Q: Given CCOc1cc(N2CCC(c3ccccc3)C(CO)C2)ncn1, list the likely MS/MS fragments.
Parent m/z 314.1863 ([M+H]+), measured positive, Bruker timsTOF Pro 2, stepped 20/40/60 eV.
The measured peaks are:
# major (>30%)
286.155 314.188
# moderate (5-30%)
91.055 117.070 124.051 129.070 138.067 164.082
# minor (<5%)
95.025 115.055 128.062 268.145
